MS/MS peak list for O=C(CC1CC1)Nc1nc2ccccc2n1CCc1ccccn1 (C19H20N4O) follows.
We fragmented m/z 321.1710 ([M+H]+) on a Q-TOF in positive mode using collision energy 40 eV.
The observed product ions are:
78.0352 5 C5H4N+
106.0661 100 C7H8N+
134.0724 14 C7H8N3+
160.0516 20 C8H6N3O+
CCS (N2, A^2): 175.8
